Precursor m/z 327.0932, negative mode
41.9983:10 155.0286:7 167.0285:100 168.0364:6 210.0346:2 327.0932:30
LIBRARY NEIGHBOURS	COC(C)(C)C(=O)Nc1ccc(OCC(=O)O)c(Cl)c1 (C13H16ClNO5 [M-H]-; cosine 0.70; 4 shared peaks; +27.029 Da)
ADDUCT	[M-H]-
NEUTRAL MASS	328.0994
FORMULA	C16H16N4O2S
FRAGMENTS	168.0364 C7H8N2OS-, 167.0285 C7H7N2OS-, 155.0286 C6H7N2OS-, 41.9983 CNO-
DIAGNOSTIC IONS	41.9983 = cyanate
RDBE	11
SMILES	Cc1ccc(-c2noc(CSc3nc(=O)c(C)c(C)[nH]3)n2)cc1
INSTRUMENT	Orbitrap ID-X
COLLISION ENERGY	NCE 20
